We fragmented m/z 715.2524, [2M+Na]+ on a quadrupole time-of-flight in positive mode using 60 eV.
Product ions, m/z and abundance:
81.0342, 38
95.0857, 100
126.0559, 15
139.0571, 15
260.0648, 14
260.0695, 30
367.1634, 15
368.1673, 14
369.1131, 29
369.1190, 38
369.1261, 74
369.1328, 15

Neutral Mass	346.1329
Precursor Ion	C36H38F2N4NaO8+
Fragments	260.0695 C12H12FNNaO3+; 95.0857 C7H11+
Formula	C18H19FN2O4
Rdbe	10
Groups	amide; lactam; benzene ring; furan; aryl fluoride
Smiles	O=C(NCCOc1ccc(F)cc1)C1CC(=O)N(Cc2ccco2)C1
